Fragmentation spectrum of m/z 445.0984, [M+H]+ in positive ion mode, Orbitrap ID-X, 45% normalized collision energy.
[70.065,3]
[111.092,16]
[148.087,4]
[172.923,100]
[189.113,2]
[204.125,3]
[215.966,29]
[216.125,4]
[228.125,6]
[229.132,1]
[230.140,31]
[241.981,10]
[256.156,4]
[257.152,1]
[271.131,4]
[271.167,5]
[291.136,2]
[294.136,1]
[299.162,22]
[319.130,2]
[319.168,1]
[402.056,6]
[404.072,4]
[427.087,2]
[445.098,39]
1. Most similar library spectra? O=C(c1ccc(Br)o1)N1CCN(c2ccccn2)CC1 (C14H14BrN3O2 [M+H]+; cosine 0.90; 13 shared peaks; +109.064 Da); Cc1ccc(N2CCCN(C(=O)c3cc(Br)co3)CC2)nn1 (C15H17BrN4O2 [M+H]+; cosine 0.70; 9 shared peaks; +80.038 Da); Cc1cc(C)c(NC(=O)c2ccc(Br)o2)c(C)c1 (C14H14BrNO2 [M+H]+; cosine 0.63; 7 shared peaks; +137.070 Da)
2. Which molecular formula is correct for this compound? C19H21BrN6O2
3. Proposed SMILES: Cc1nn(-c2ccc(N3CCN(C(=O)c4ccc(Br)o4)CC3)nn2)c(C)c1C
